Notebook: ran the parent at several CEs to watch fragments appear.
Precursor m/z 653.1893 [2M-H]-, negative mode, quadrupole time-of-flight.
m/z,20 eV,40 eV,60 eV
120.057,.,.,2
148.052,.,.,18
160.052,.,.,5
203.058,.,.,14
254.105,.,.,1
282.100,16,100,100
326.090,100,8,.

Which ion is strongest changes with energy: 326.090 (C15H12N5O4-) at the low end, 282.100 (C14H12N5O2-) at the high end.
Fragments	326.090 C15H12N5O4-; 282.100 C14H12N5O2-; 203.058 C9H7N4O2-; 148.052 C7H6N3O-
Formula	C15H13N5O4
Smiles	O=C(O)c1cccc(C(=O)NCCc2nnc(-c3ccco3)[nH]2)n1
Name	6-({2-[5-(furan-2-yl)-4H-1,2,4-triazol-3-yl]ethyl}carbamoyl)pyridine-2-carboxylic acid
